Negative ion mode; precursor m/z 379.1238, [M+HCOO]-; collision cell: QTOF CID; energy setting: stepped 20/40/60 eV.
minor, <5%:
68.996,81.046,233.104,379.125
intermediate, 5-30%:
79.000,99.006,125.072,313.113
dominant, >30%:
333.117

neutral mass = 334.1253
formula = C13H17F3N4O3
rdbe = 6
groups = amide, carbamate, piperidine, pyrazole, trifluoromethyl
smiles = Cn1cc(C(=O)NC2CCN(C(=O)OCC(F)(F)F)CC2)cn1
